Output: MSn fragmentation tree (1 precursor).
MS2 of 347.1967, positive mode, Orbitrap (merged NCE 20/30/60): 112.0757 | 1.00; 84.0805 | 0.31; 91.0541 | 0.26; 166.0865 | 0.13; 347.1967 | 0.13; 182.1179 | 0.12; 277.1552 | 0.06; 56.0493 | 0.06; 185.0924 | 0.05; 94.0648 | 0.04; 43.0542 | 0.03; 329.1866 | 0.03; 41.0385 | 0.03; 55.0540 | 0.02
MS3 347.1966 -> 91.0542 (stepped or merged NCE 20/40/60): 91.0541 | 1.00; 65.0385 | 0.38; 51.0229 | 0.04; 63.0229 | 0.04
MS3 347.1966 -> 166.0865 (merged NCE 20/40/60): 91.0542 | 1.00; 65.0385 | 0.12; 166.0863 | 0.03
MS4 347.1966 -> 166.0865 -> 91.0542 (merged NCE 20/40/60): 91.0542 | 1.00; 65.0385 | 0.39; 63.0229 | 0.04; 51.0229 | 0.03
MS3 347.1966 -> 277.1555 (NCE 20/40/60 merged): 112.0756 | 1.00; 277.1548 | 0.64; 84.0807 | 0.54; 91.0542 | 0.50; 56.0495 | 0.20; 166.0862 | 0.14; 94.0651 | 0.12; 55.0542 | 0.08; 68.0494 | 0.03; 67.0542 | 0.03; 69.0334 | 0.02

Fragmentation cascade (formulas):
C19H27N2O4+ -(C12H20N2O4)-> C7H7+
C19H27N2O4+ -(C10H15NO2)-> C9H12NO2+ -(C2H5NO2)-> C7H7+
C19H27N2O4+ -(C4H6O)-> C15H21N2O3+
Adduct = [M+H]+
Formula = C19H26N2O4
Smiles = CC(C)C(=O)N1CCC(C(=O)N(CC(=O)O)Cc2ccccc2)CC1
